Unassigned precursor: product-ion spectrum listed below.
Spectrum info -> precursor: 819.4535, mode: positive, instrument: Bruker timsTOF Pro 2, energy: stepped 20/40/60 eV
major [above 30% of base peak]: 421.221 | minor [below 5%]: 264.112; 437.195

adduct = [2M+Na]+
formula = C22H30N4O3
smiles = C1COCC12CN(C(=O)Nc1ccnn1Cc1ccc(C(C)C)cc1)CC(C)O2
